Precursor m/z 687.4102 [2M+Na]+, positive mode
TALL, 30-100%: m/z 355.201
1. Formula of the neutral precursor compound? C19H28N2O3
2. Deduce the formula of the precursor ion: C38H56N4NaO6+
3. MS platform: Bruker timsTOF Pro 2
4. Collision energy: 20/40/60 eV combined
5. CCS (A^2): 252.4
